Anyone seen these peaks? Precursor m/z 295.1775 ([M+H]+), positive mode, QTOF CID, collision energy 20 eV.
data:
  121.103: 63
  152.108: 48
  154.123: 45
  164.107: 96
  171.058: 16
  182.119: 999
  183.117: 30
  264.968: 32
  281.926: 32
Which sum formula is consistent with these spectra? C14H22N4O3. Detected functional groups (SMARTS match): urea, pyrrolidine. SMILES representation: C1CC(C2CCN(C(=O)NCc3nonc3C)C2)CCO1.
